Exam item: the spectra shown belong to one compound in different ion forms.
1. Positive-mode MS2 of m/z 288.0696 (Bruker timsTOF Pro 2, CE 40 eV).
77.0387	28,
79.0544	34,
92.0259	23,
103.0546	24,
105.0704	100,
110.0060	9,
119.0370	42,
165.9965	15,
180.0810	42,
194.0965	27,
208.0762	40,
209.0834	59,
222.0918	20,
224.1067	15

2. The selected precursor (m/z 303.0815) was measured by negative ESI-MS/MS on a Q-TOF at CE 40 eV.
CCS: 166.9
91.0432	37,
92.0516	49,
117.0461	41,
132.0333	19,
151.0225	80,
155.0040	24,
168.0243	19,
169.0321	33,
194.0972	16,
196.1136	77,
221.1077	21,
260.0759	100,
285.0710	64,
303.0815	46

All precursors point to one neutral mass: 304.0889 from 288.0696 as [M+H-NH3]+, 304.0888 from 303.0815 as [M-H]-.
formula	C15H16N2O3S
fragments	from the [M+H-NH3]+ precursor, 119.0370 C7H5NO+, 105.0704 C8H9+, 103.0546 C8H7+, 79.0544 C6H7+, 77.0387 C6H5+
smiles	Cc1ccc(C)c(S(=O)(=O)Nc2ccccc2C(N)=O)c1
